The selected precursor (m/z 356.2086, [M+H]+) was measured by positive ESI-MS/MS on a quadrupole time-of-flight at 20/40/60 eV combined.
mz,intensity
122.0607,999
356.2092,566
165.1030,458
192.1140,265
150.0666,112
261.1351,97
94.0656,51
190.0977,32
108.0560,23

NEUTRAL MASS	355.2008
FORMULA	C19H25N5O2
SMILES	Cc1ccc(C(=O)N2CCOC(c3ccnc(N4CCCC4)n3)C2)n1C
NAME	4-(1,5-dimethyl-1H-pyrrole-2-carbonyl)-2-[2-(pyrrolidin-1-yl)pyrimidin-4-yl]morpholine
